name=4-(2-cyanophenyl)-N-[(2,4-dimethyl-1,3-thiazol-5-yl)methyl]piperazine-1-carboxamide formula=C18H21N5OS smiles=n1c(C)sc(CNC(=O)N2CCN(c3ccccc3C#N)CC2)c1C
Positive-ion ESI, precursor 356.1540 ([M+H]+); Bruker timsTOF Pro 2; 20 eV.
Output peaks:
114.0378 74 C5H8NS+
126.0378 48 C6H8NS+
169.0436 28 C7H9N2OS+
188.1188 59 C11H14N3+
214.0981 40 C12H12N3O+
231.1239 4 C12H15N4O+
243.1246 11 C13H15N4O+
356.1549 100 C18H22N5OS+
